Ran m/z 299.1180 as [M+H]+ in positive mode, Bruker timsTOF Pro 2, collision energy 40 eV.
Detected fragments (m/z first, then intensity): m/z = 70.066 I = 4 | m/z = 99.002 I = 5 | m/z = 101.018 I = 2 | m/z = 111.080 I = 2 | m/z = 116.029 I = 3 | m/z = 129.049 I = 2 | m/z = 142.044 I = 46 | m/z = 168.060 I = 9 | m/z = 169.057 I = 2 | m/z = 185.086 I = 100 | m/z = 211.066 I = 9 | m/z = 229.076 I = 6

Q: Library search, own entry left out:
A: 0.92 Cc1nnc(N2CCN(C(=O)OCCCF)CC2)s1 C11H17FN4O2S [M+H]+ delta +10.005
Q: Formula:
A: C12H18N4O3S
Q: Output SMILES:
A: Cc1nnc(N2CCN(C(=O)OC3CCOC3)CC2)s1
